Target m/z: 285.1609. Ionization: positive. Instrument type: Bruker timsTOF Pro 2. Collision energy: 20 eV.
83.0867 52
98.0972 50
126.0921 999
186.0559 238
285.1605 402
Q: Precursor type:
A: [M+H]+
Q: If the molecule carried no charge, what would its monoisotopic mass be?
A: 284.1525
Q: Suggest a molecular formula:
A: C17H20N2O2
Q: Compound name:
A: 2-methylquinolin-8-yl azepane-1-carboxylate
Q: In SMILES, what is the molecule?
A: Cc1ccc2cccc(OC(=O)N3CCCCCC3)c2n1
